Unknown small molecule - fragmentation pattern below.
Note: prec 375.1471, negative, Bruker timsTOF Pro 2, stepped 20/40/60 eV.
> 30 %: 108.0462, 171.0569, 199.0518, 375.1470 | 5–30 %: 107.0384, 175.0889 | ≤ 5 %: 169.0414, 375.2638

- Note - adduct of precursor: [M-H]-
- So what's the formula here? C21H20N4O3
- Annotated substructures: amide, nitrile, benzene ring, pyrimidine
- What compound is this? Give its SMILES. N#CCCCOc1cccc(NC(=O)CCc2nc3ccccc3c(=O)[nH]2)c1
